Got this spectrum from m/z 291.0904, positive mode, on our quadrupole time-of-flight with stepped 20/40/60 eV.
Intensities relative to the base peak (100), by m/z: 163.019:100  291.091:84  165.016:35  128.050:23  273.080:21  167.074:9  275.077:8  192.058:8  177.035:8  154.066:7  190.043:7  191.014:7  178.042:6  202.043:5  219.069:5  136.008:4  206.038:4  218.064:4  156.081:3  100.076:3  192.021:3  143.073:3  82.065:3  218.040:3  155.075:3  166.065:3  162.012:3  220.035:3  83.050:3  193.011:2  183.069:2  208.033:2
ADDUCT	[M+H]+
FORMULA	C15H15ClN2O2
SMILES	c1cc(Cl)cc2nccc(C(=O)NC3(C(C)O)CC3)c12
